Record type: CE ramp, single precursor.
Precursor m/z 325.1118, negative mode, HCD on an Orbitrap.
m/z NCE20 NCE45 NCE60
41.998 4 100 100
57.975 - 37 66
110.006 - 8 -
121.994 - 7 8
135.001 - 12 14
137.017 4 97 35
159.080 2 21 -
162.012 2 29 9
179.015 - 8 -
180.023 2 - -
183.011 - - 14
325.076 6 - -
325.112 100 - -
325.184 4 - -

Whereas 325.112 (C17H17N4OS-) is the most intense fragment under gentle conditions, 41.998 (CNO-) prevails under harsh ones.
Anyone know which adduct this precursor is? [M-H]-
Product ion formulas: 162.012 C7H4N3S-, 137.017 C6H5N2S-, 135.001 C6H3N2S-, 41.998 CNO-
Based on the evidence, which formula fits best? C17H18N4OS
Assigned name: N'-(4-isopropylbenzylidene)-6-methylimidazo[2,1-b][1,3]thiazole-5-carbohydrazide
Can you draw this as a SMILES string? Cc1nc2sccn2c1C(=O)NN=Cc1ccc(C(C)C)cc1
